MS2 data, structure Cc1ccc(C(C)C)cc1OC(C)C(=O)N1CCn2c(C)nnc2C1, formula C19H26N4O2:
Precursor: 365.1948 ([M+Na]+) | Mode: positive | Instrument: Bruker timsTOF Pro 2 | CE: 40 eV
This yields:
m/z (Th), I(rel)
137.0791, 47
159.0647, 999
160.0613, 97
187.0629, 190
216.0998, 109
265.1412, 26
Ion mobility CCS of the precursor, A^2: 182.7
